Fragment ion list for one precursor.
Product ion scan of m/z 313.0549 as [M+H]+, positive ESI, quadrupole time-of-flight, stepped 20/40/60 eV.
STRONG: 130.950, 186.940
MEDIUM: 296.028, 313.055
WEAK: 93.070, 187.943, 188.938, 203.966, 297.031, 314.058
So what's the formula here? C13H17BrN2O2. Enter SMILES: Cc1cc(C(=O)N2CC(N)C3(CCC3)C2)oc1Br. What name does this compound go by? 6-(5-bromo-4-methylfuran-2-carbonyl)-6-azaspiro[3.4]octan-8-amine.
